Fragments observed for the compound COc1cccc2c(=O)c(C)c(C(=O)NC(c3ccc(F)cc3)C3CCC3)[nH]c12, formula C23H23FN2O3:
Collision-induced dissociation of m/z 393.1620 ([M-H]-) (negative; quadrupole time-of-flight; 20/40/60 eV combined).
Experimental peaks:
```
145.053(0.03) C9H7NO-
172.041(0.05) C10H6NO2-
173.048(0.55) C10H7NO2-
188.072(0.13) C11H10NO2-
308.062(0.07)
335.085(0.08) C19H12FN2O3-
350.108(0.07) C20H15FN2O3-
378.139(0.03) C22H19FN2O3-
393.163(1.00) C23H22FN2O3-
```
